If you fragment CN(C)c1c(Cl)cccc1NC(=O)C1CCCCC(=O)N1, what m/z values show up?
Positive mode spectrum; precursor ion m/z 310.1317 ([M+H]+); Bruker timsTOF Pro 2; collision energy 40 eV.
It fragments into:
67.055:3[C5H7+] 69.071:4[C5H9+] 84.081:36[C5H10N+] 94.066:8[C6H8N+] 95.050:12[C6H7O+] 96.081:2[C6H10N+] 98.097:2[C6H12N+] 112.076:63[C6H10NO+] 141.022:4 156.046:68[C10H6NO+] 167.038:7[C8H8ClN2+] 169.053:6[C8H10ClN2+] 171.069:100[C8H12ClN2+] 181.053:4[C9H10ClN2+] 182.025:4 197.049:3[C9H10ClN2O+]
CCS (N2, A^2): 170.4
